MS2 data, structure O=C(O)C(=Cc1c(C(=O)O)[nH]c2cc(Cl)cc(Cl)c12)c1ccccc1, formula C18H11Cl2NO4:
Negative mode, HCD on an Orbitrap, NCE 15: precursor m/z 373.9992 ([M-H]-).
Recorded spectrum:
strong (>30%): 330.0078 [C17H10Cl2NO2-] 286.0184 [C16H10Cl2N-]
medium (5-30%): 327.9924 [C17H8Cl2NO2-] 373.9971 [C18H10Cl2NO4-]
